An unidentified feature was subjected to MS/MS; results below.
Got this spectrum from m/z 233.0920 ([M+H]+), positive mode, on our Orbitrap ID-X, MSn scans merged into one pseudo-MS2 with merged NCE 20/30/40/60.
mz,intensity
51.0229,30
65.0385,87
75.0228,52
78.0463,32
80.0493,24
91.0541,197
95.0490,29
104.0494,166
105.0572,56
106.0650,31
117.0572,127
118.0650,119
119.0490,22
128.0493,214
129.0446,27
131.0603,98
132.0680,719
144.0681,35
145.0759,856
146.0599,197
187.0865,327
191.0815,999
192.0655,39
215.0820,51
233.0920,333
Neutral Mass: 232.0848
Precursor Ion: C12H13N2O3+
Fragments: 191.0815 C10H11N2O2+, 187.0865 C11H11N2O+, 146.0599 C9H8NO+, 145.0759 C9H9N2+, 132.0680 C8H8N2+, 128.0493 C9H6N+, 118.0650 C8H8N+, 117.0572 C8H7N+
Neutral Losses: C2H2O (ketene) to 191.0815; CH2O2 (formic acid (or H2O + CO)) to 187.0865
Formula: C12H12N2O3
Rdbe: 8
Groups: carboxylic acid; amide; benzene ring; indole
Smiles: CC(=O)Nc1cccc2c1ccn2CC(=O)O
